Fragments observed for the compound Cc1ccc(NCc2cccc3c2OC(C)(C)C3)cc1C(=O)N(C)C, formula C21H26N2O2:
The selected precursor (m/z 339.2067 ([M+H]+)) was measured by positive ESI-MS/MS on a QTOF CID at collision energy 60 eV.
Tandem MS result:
72.045 (41, C3H6NO+), 77.039 (91, C6H5+), 79.055 (48, C6H7+), 91.055 (999, C7H7+), 93.071 (77, C7H9+), 103.055 (99, C8H7+), 105.070 (222, C8H9+), 118.068 (113), 119.050 (771, C8H7O+), 119.073 (108, C8H9N+), 120.081 (630, C8H10N+), 128.062 (64, C10H8+), 133.066 (61, C9H9O+), 146.060 (43, C9H8NO+), 148.076 (129, C9H10NO+), 161.097 (177, C11H13O+)
Ion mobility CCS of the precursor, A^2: 178.8
